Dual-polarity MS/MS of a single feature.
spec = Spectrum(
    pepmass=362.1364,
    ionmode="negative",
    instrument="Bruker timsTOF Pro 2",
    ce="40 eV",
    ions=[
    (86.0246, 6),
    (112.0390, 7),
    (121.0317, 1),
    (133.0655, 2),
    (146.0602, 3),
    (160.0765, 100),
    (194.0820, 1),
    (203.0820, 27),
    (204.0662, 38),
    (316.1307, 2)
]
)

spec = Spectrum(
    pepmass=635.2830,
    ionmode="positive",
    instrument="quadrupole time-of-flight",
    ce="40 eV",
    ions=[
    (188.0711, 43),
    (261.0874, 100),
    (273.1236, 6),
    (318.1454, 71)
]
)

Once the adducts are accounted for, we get 317.1382 from 362.1364 as [M+HCOO]-; 317.1379 from 635.2830 as [2M+H]+.
1. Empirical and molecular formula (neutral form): C16H19N3O4
2. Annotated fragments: from the [2M+H]+ precursor, 318.1454 C16H20N3O4+, 273.1236 C15H17N2O3+, 261.0874 C13H13N2O4+, 188.0711 C11H10NO2+
3. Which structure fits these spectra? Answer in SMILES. NC(=O)C1CN(C(=O)c2ccc(C(=O)NC3CC3)cc2)CCO1
